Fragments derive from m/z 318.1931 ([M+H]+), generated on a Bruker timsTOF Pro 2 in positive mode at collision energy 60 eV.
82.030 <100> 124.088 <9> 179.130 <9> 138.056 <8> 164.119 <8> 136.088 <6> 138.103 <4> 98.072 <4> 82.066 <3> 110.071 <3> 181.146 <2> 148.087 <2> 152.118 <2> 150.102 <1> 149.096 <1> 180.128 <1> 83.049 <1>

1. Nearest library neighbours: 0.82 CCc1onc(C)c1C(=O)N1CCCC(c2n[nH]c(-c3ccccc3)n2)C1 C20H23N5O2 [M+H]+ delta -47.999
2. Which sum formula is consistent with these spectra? C16H23N5O2
3. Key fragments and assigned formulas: 179.130 C9H15N4+, 164.119 C9H14N3+, 138.103 C7H12N3+, 138.056 C7H8NO2+, 136.088 C7H10N3+, 124.088 C6H10N3+, 98.072 C4H8N3+, 82.030 C4H4NO+
4. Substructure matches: amide, piperidine
5. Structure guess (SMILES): CCc1nc(C2CCN(C(=O)c3c(C)noc3CC)CC2)n[nH]1
